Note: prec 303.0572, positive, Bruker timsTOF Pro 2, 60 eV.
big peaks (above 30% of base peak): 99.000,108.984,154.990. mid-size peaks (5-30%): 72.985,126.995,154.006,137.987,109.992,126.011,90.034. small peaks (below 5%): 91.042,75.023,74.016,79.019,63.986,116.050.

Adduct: [M+H]+
Candidate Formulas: C11H7FN8S (+0.3 ppm), C12H15ClN2O3S (+2.4 ppm), C9H14Cl2F2N4O (-4.5 ppm), C10H12ClFN6S (-5.8 ppm); 65 CHNOPSFCl formulas within 10 ppm
Formula: C12H15ClN2O3S
Smiles: O=S(N)(=O)c1ccc(C(=O)N(C)CC(=C)C)c(Cl)c1
